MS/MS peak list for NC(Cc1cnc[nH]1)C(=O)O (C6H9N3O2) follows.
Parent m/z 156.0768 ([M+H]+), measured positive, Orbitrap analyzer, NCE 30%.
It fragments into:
	{82.0521, 4}
	{83.0599, 12}
	{93.0443, 9}
	{95.0599, 8}
	{110.0708, 100}
	{156.0763, 2}
